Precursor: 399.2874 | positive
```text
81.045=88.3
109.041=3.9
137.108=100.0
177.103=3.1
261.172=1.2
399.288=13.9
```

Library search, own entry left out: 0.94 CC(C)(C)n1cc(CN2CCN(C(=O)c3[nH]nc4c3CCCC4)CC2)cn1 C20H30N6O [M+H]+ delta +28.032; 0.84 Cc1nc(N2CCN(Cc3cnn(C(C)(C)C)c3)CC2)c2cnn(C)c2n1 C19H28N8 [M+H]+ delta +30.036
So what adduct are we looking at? [M+H]+
Empirical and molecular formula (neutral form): C22H34N6O
Any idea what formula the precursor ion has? C22H35N6O+
Annotate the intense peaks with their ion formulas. 177.103 C10H13N2O+; 137.108 C8H13N2+; 109.041 C5H5N2O+; 81.045 C4H5N2+
Which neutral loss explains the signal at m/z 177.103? C12H22N4
SMILES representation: Cc1c(C(=O)N2CCN(Cc3cnn(C(C)(C)C)c3)CC2)cnn1C1CCCC1
What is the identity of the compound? 1-[(1-tert-butyl-1H-pyrazol-4-yl)methyl]-4-(1-cyclopentyl-5-methyl-1H-pyrazole-4-carbonyl)piperazine
MS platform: Bruker timsTOF Pro 2
Energy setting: stepped 20/40/60 eV
Collision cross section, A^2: 215.9
